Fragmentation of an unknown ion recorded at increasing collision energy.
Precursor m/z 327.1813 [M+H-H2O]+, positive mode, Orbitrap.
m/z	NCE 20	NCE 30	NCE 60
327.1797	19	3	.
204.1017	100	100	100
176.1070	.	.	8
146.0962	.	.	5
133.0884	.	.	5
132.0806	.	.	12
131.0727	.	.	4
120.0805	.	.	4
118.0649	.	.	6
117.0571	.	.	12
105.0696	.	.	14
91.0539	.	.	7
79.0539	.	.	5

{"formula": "C18H24N4O3", "smiles": "Cc1cc(C(=O)NCC(O)c2ccnn2C)ccc1N1CCOCC1"}
